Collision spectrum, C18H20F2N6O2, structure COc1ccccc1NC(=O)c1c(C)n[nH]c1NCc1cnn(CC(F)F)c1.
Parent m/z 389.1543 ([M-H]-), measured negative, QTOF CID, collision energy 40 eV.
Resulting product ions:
+++ (above 30% of base peak) | 185.047, 213.078 [C11H9N4O-]
++ (5-30%) | 96.057 [C4H6N3-], 107.038, 108.057 [C5H6N3-], 122.036 [C5H4N3O-], 134.029, 171.031, 199.062 [C10H7N4O-], 200.059, 244.097, 257.105 [C13H13N4O2-]
Collision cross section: 191.9
